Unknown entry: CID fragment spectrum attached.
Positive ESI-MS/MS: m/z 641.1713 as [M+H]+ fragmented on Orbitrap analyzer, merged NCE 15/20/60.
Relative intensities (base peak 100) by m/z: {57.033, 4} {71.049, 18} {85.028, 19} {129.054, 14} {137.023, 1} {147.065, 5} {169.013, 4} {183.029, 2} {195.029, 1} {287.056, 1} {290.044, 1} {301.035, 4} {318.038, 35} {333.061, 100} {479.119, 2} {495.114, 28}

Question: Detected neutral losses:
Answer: C6H10O4 (an anhydro-deoxyhexose) to 495.114
Question: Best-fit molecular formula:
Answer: C28H32O17
Question: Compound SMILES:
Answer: COc1cc(O)c2c(=O)c(OC3OC(C)C(O)C(O)C3O)c(-c3ccc(O)c(O)c3)oc2c1OC1OC(CO)C(O)C(O)C1O
